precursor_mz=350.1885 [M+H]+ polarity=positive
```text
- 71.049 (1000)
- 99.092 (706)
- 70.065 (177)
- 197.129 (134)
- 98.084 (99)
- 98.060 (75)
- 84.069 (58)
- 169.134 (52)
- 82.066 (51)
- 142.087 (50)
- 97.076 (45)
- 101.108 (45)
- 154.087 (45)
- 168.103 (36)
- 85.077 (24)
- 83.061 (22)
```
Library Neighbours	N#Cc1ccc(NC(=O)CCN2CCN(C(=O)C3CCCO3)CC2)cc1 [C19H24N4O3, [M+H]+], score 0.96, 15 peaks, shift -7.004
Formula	C18H24FN3O3
Fragments	99.092 C5H11N2+, 71.049 C4H7O+, 70.065 C4H8N+
Groups	amide, tertiary amine, benzene ring, piperazine, aryl fluoride
Smiles	c1ccc(NC(=O)CCN2CCN(C(=O)C3CCCO3)CC2)cc1F
Instrument	Bruker timsTOF Pro 2
Collision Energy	60 eV
Ccs	191.1
